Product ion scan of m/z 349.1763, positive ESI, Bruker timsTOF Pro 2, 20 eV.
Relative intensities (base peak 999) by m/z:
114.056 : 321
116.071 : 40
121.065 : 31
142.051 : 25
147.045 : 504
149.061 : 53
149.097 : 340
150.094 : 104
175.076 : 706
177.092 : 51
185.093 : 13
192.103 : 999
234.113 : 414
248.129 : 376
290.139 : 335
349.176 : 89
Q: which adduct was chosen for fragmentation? [M+H]+. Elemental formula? C18H24N2O5. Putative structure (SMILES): CCOc1ccccc1C(CC(=O)N1CCCC1C(=O)O)NC(C)=O.
